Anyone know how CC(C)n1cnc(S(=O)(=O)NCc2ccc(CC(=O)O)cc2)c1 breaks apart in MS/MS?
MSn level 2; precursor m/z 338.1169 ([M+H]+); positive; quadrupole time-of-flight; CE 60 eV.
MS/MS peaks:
mz = 107.050 ab = 100.0; mz = 77.039 ab = 35.5; mz = 105.070 ab = 30.4; mz = 79.054 ab = 27.2; mz = 103.055 ab = 22.4; mz = 130.991 ab = 14.4; mz = 104.062 ab = 13.4; mz = 131.049 ab = 11.8; mz = 149.060 ab = 4.6; mz = 173.039 ab = 3.6
